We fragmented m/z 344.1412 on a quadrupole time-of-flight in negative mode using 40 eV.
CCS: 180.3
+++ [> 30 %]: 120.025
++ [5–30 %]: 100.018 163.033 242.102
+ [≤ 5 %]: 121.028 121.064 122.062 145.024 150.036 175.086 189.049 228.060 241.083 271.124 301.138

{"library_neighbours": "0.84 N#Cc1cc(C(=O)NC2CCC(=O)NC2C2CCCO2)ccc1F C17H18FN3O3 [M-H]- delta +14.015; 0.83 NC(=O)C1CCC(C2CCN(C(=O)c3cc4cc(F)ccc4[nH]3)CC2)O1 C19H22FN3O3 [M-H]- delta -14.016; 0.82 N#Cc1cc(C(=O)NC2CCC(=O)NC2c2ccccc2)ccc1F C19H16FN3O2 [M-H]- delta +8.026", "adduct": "[M-H]-", "candidate_formulas": "C18H20FN3O3 (-1.1 ppm), C12H28ClN3O4S (-1.2 ppm), C21H19N3O2 (+2.2 ppm), C13H29ClNO5P (+3.7 ppm), C14H16FN9O (+6.6 ppm); 60 CHNOPSFCl formulas within 10 ppm", "formula": "C18H20FN3O3", "smiles": "N#Cc1cc(C(=O)N2CCC(C3OCCC3C(N)=O)CC2)ccc1F"}
